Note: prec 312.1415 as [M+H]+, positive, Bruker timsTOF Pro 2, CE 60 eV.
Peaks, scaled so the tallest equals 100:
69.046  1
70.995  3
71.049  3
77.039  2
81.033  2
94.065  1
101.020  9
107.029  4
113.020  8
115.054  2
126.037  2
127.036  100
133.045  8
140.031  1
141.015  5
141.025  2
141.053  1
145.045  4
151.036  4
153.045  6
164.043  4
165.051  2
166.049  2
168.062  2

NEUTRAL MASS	311.1333
DIAGNOSTIC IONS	77.039 = phenyl
FORMULA	C16H19F2NO3
GROUPS	ester, methoxy, secondary amine, benzene ring, aryl fluoride
SMILES	COC(=O)C(NC1CCOC1c1ccc(F)c(F)c1)C1CC1
